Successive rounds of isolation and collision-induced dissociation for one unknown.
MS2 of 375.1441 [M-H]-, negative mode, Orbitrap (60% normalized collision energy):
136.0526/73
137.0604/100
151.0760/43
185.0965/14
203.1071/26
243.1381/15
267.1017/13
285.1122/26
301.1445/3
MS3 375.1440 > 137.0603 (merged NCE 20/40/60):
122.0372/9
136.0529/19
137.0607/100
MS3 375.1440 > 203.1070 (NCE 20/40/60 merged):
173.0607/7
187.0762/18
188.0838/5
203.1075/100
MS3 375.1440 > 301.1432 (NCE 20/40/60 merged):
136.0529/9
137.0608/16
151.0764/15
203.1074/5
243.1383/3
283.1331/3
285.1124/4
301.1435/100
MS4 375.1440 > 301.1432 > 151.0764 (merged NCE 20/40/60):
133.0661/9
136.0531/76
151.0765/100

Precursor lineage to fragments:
C20H23O7- -(C12H14O5)-> C8H9O2-
C20H23O7- -(C7H8O5)-> C13H15O2-
C20H23O7- -(C2H2O3)-> C18H21O4- -(C9H10O2)-> C9H11O2-
Formula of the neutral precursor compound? C20H24O7
Structure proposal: CC1=CC(=O)C(O)C2(C)C1CC1OC(=O)CC3C(=C)C(O)C4(O)OCC13C42
Which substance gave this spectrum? Ailanthone
